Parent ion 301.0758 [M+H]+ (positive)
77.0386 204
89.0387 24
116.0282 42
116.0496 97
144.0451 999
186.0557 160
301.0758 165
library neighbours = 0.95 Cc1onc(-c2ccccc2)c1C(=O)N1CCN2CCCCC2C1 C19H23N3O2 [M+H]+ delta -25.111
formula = C14H12N4O2S
fragments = 186.0557 C11H8NO2+; 144.0451 C9H6NO+; 77.0386 C6H5+
diagnostic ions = 77.0386 = phenyl
smiles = C(=O)(Nc1nnc(C)s1)c1c(-c2ccccc2)noc1C
instrument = Bruker timsTOF Pro 2
collision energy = stepped 20/40/60 eV
ccs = 163.1
